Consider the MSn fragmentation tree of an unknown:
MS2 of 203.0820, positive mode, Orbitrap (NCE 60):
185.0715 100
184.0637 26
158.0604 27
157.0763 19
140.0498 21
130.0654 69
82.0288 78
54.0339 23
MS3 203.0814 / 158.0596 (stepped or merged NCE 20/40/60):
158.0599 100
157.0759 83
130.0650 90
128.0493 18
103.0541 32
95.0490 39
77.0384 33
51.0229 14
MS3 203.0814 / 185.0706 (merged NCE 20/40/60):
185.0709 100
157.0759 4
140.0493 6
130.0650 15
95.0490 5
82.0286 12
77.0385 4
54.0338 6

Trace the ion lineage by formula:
C11H11N2O2+, minus CH3NO gives C10H8NO+
C11H11N2O2+, minus H2O gives C11H9N2O+
ADDUCT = [M+H]+
FORMULA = C11H10N2O2
SMILES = O=c1c2ccccc2nc2n1CCC2O
NAME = Vasicinone
REPORTED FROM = Justicia adhatoda, Peganum harmala, Peganum nigellastrum, Nitraria sibirica and 4 more
